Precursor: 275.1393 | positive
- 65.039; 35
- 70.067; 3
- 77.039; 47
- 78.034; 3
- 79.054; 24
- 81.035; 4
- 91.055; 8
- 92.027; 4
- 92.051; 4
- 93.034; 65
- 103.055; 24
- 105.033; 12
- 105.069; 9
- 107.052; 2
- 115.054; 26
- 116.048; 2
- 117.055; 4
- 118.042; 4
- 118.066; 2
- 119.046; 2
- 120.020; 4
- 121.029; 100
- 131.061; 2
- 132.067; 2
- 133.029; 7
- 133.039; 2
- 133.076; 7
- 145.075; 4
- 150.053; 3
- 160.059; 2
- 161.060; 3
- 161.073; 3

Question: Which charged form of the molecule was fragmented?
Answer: [M+H]+
Question: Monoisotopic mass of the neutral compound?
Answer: 274.1317
Question: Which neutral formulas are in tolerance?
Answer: C15H18N2O3 (+1.0 ppm), C12H19FN2O4 (-3.1 ppm), C10H18F4N2O2 (+5.8 ppm); 19 CHNOPSFCl formulas within 10 ppm
Question: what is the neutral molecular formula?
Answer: C15H18N2O3
Question: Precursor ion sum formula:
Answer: C15H19N2O3+
Question: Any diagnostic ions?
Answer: 105.033 = benzoyl, 77.039 = phenyl
Question: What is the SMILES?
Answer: C=CCOc1ccccc1C(=O)NCC1CCC(=O)N1
Question: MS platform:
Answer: Bruker timsTOF Pro 2
Question: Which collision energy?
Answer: 60 eV
Question: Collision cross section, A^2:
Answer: 162.9
